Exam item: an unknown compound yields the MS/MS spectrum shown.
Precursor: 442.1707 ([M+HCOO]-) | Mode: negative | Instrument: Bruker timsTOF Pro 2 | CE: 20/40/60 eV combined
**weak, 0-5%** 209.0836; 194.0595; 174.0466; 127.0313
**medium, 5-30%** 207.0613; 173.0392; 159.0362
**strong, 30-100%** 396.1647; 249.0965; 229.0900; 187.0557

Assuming [M+HCOO]-, subtracting the adduct gives 442.1707 - 44.9982 = 397.1725 Da for the neutral.
With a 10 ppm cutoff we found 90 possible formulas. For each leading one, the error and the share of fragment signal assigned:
C23H25ClFN3 +1.0 ppm, 100%
C13H28FN7O2S2 -1.2 ppm, 97%
C21H21F2N5O +2.7 ppm, 100%
C21H24FN5S -2.9 ppm, 100%
C23H27NO3S +3.4 ppm, 98%
Explained-intensity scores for C21H21F2N5O and C23H25ClFN3 are indistinguishable; the molecular formula is C21H21F2N5O (+2.7 ppm, RDBE 13).
Breaking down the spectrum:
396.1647 C21H20F2N5O-, loss of formic acid from the adduct (CH2O2)
249.0965 C12H11F2N4-, loss of C10H11NO3
229.0900 C12H10FN4-, loss of C10H12FNO3
174.0466 C9H5FN3-, loss of C13H17FN2O3
159.0362 C9H4FN2-, loss of C13H18FN3O3
These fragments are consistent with 3-[(2,3-difluorophenyl)methyl]-N-(2-phenylethyl)-5H,6H,7H,8H-[1,2,4]triazolo[4,3-a]pyrazine-7-carboxamide, C21H21F2N5O (O=C(NCCc1ccccc1)N1CCn2c(Cc3cccc(F)c3F)nnc2C1).
